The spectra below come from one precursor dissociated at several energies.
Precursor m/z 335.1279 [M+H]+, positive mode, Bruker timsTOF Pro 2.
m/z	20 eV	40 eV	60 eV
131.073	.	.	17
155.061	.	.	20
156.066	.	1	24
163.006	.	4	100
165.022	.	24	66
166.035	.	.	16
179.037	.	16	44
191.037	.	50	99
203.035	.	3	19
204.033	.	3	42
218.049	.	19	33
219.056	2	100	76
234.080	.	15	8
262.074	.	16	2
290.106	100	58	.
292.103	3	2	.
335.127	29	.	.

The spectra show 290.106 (C15H17ClN3O+) as the strongest signal at low energy, with 163.006 (C8H4ClN2+) taking its place at high energy.
MS2 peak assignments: 290.106 C15H17ClN3O+, 262.074 C13H13ClN3O+, 234.080 C12H13ClN3+, 218.049 C11H9ClN3+, 204.033 C10H7ClN3+, 191.037 C10H8ClN2+, 179.037 C9H8ClN2+, 165.022 C8H6ClN2+. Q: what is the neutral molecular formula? C16H19ClN4O2. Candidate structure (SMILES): N#Cc1c(Cl)cccc1N1CCN(C2(C(N)=O)CCOC2)CC1.
